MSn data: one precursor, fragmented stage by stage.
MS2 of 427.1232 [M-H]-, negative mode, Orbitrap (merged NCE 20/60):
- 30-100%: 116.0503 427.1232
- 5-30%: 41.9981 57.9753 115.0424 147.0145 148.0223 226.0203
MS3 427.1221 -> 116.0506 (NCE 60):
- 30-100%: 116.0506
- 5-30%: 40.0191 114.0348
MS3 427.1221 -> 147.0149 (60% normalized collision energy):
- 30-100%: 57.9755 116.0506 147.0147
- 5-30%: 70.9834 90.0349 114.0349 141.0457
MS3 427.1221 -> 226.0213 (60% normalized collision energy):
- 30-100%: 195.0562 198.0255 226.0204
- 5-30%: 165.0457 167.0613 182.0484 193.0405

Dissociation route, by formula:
C24H19N4O2S- -(C16H13N3O2S)-> C8H6N-
C24H19N4O2S- -(C16H14N3O2)-> C8H5NS-
C24H19N4O2S- -(C12H13N2O)-> C12H6N2OS-
Formula: C24H20N4O2S
Smiles: CCN1C(=O)c2cccnc2Sc2cc(CNC(=O)c3cccc4[nH]ccc34)ccc21
Name: N-[(6-ETHYL-5-OXO-5,6-DIHYDROPYRIDO[2,3-B][1,5]BENZOTHIAZEPIN-9-YL)METHYL]-1H-INDOLE-4-CARBOXAMIDE
